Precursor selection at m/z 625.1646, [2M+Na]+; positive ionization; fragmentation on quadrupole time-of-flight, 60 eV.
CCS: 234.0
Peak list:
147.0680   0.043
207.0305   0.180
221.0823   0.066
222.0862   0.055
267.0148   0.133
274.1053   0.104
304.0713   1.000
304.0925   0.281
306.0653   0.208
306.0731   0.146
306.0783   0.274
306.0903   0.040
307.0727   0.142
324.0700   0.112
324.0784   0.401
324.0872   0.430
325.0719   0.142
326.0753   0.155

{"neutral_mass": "301.0881", "formula": "C14H17ClFNO3"}
